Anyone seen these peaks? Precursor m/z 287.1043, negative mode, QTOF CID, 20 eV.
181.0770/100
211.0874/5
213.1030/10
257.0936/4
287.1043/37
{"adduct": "[M-H]-", "neutral_mass": "288.1110", "formula": "C15H16N2O4", "fragments": "213.1030 C13H13N2O-, 211.0874 C13H11N2O-, 181.0770 C12H9N2-", "rdbe": "9", "smiles": "C1CC(C(=O)O)C(c2ccnn2-c2ccccc2OC)O1", "name": "rac-(2R,3R)-2-[1-(2-methoxyphenyl)-1H-pyrazol-5-yl]oxolane-3-carboxylic acid"}
